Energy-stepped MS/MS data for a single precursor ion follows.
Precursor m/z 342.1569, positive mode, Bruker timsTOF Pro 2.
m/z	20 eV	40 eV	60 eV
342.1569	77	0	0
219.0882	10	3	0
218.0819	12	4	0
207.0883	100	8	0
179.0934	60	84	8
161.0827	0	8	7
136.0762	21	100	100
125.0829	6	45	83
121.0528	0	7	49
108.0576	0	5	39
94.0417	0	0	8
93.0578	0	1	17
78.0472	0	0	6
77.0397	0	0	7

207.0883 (C9H11N4O2+) rules the low-energy spectrum, and 136.0762 (C8H10NO+) rules the high-energy one.
adduct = [M+H]+
fragments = 219.0882 C10H11N4O2+, 218.0819 C12H12NO3+, 207.0883 C9H11N4O2+, 179.0934 C8H11N4O+, 136.0762 C8H10NO+, 125.0829 C5H9N4+, 121.0528 C5H5N4+, 108.0576 C5H6N3+
formula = C17H19N5O3
smiles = COc1ccc(N2CC(C(=O)Nc3nncn3C3CC3)CC2=O)cc1
